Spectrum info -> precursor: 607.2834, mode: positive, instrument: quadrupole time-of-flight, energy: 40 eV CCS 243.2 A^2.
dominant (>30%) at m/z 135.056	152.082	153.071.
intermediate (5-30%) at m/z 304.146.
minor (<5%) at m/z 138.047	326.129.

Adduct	[2M+H]+
Formula	C16H18FN3O2
Fragments	153.071 C9H10FO+, 152.082 C7H10N3O+, 135.056 C7H7N2O+
Smiles	N(C(=O)c1cc2n(n1)CCC2)C(C)c1cc(F)ccc1OC
